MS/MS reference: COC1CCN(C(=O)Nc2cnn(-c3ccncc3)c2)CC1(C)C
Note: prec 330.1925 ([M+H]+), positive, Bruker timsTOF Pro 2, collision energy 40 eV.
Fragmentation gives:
**Dominant, over 30%** 187.0621 [C9H7N4O+]
**Intermediate, 5 to 30%** 131.0611,132.0572
**Minor, up to 5%** 159.0673 [C8H7N4+]
Ion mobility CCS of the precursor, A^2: 191.3
